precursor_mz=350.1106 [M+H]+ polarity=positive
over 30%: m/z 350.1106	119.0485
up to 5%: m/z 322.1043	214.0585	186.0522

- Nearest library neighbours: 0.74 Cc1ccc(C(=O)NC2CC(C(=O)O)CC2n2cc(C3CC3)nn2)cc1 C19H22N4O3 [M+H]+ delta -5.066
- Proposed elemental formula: C17H14F3N3O2
- What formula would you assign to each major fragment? 214.0585 C9H7F3N3+, 119.0485 C8H7O+
- Elucidated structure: c1cnccc1C1=NN(C(=O)c2cccc(C)c2)C(O)(C(F)(F)F)C1
- Which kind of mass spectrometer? Orbitrap ID-X
- Energy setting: NCE 20
